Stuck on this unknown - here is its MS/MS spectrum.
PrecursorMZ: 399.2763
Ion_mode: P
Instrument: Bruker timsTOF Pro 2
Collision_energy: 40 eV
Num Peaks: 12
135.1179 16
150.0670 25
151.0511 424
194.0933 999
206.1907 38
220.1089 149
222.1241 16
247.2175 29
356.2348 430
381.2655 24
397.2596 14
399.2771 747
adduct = [M+H]+
neutral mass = 398.2682
precursor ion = C23H35N4O2+
fragments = 356.2348 C21H30N3O2+; 194.0933 C9H12N3O2+; 151.0511 C7H7N2O2+
formula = C23H34N4O2
rdbe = 9
groups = amide; tertiary amine; piperazine; imidazole
smiles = O=C(c1cn2c(n1)COCC2)N1CCN(CCC23CC4CC(CC(C4)C2)C3)CC1
name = 1-[2-(adamantan-1-yl)ethyl]-4-{5H,6H,8H-imidazo[2,1-c][1,4]oxazine-2-carbonyl}piperazine
